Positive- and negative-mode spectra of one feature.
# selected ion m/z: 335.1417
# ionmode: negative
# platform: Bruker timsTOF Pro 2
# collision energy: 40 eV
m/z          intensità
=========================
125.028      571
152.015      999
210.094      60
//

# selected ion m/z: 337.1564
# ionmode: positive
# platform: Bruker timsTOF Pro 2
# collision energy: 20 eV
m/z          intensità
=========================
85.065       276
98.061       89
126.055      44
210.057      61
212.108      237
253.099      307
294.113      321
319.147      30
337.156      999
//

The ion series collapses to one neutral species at 336.1490 from 335.1417 as [M-H]-; 336.1491 from 337.1564 as [M+H]+.
Formula	C17H21FN2O4
Fragments	from the [M+H]+ precursor, 294.113 C15H17FNO4+; 253.099 C12H14FN2O3+; 212.108 C11H15FNO2+; 98.061 C5H8NO+; 85.065 C5H9O+
Smiles	CN1CC(C(=O)Nc2cc(F)ccc2OCC2CCCO2)CC1=O
Name	N-{5-fluoro-2-[(oxolan-2-yl)methoxy]phenyl}-1-methyl-5-oxopyrrolidine-3-carboxamide
